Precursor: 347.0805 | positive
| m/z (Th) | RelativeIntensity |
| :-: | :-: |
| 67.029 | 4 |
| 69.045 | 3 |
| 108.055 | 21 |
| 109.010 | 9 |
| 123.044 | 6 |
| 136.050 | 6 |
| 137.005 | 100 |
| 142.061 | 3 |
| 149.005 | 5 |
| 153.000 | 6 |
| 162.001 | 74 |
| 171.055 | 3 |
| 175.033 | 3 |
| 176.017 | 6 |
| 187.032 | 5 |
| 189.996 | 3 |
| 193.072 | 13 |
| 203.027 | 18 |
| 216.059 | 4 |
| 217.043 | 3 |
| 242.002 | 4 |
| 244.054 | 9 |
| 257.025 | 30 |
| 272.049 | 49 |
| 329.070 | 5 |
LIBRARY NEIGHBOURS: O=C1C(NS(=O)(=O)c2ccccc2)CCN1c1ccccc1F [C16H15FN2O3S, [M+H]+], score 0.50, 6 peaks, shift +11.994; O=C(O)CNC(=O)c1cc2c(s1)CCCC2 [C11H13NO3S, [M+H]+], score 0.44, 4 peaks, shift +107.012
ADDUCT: [M+H]+
CANDIDATE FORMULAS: C12H18ClF3N2O2S (+0.8 ppm), C15H14N4O4S (-1.0 ppm), C9H13F3N4O7 (-1.2 ppm), C16H20Cl2O4 (-1.9 ppm), C9H16ClF5N2O4 (+3.9 ppm); 55 CHNOPSFCl formulas within 5 ppm
FORMULA: C15H14N4O4S
FRAGMENTS: 329.070 C15H13N4O3S+; 272.049 C13H10N3O2S+; 193.072 C8H9N4O2+; 153.000 C7H5O2S+; 137.005 C7H5OS+; 123.044 C7H7O2+; 109.010 C6H5S+
NEUTRAL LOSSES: H2O (water) to 329.070
SMILES: Cn1c(=O)n(C)c(=O)c2nc(Sc3ccccc3C(=O)O)n(C)c21
INSTRUMENT: Orbitrap ID-X
COLLISION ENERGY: 60% (normalized)
